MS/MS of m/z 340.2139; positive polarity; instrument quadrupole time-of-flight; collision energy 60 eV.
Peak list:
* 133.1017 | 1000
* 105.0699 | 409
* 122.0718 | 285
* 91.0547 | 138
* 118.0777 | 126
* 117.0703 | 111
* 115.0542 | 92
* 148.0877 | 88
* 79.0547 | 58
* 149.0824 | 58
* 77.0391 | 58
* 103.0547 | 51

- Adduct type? [M+H]+
- Neutral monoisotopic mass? 339.2059
- What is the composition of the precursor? C19H26N5O+
- Annotate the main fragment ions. 148.0877 C8H10N3+, 133.1017 C10H13+, 122.0718 C6H8N3+, 118.0777 C9H10+, 117.0703 C9H9+, 115.0542 C9H7+, 105.0699 C8H9+, 91.0547 C7H7+
- Can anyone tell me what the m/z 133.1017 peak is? C10H13+
- Identify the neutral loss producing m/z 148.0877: C11H16N2O
- List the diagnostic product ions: 91.0547 = benzyl/tropylium; 77.0391 = phenyl
- Which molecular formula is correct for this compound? C19H25N5O
- Ring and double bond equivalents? 10
- Groups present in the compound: aniline nitrogen; urea; benzene ring; piperazine; pyrimidine
- Enter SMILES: N1(C(=O)NCc2c(C)cc(C)cc2C)CCN(c2ncccn2)CC1
- Record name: 4-(pyrimidin-2-yl)-N-[(2,4,6-trimethylphenyl)methyl]piperazine-1-carboxamide
